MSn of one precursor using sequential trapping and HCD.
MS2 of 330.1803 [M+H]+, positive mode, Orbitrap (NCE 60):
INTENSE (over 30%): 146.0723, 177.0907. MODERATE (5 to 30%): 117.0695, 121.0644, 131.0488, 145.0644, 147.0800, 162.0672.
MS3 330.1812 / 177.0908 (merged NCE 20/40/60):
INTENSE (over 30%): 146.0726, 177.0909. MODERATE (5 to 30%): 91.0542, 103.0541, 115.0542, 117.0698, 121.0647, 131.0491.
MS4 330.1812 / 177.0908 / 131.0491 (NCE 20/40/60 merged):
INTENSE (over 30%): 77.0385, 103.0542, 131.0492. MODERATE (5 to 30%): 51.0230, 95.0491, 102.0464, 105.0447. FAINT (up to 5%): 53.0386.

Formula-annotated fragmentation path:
C18H24N3O3+, minus C7H11N3O gives C11H13O2+, minus C2H6O gives C9H7O+
Formula: C18H23N3O3
Smiles: COc1cc2c(cc1OC)C(NC(=O)CCCn1cccn1)CC2
